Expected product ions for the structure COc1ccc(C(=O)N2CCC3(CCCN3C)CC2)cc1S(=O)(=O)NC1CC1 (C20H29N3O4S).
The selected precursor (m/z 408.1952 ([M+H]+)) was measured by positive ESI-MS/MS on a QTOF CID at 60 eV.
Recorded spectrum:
77.039	164
104.026	211
105.034	999
106.042	400
133.030	272
166.981	109
199.007	224
254.049	876
